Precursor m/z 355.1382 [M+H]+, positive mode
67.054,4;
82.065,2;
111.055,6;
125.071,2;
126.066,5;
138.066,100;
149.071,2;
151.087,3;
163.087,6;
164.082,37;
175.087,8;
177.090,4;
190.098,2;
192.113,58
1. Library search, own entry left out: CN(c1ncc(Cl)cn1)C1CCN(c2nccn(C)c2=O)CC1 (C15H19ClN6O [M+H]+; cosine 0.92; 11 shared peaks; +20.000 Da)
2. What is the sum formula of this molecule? C16H17F3N4O2
3. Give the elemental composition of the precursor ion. C16H18F3N4O2+
4. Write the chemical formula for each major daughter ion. 192.113 C10H14N3O+, 175.087 C10H11N2O+, 164.082 C8H10N3O+, 138.066 C6H8N3O+, 111.055 C5H7N2O+
5. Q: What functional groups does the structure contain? pyridine, pyrrolidine, trifluoromethyl
6. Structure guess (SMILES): C(F)(F)(F)c1cccc(OCC2CCN(c3nccn(C)c3=O)C2)n1
7. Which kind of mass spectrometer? Orbitrap ID-X
8. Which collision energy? 45% (normalized)
